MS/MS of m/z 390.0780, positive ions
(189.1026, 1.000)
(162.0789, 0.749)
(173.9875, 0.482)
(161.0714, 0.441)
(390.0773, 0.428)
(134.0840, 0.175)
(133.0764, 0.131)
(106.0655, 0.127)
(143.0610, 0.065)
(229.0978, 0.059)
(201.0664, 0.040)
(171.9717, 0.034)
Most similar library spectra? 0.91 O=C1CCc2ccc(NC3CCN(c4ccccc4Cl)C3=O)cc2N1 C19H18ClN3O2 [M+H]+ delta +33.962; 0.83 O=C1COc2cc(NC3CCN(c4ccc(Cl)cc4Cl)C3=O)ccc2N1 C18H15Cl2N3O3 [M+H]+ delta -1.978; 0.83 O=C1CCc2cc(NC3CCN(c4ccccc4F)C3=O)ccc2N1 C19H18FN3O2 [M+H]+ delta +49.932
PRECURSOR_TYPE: [M+H]+
Calculate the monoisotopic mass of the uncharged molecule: 389.0698
What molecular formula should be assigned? C19H17Cl2N3O2
Assigned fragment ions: 229.0978 C13H13N2O2+; 189.1026 C11H13N2O+; 173.9875 C7H6Cl2N+; 161.0714 C9H9N2O+; 143.0610 C9H7N2+; 134.0840 C8H10N2+; 133.0764 C8H9N2+; 106.0655 C7H8N+
Functional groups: lactam, aniline nitrogen, benzene ring, aryl chloride
Resolved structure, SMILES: O=C1CCc2ccc(NC3CCN(c4ccc(Cl)c(Cl)c4)C3=O)cc2N1
Instrument: Bruker timsTOF Pro 2
Energy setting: 20/40/60 eV combined
Collision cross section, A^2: 200.8
